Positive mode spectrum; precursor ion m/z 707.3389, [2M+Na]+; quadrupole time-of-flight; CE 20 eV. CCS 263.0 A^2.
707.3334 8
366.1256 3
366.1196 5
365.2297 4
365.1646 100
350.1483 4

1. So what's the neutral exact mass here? 342.1744
2. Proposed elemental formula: C20H23FN2O2
3. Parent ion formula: C40H46F2N4NaO4+
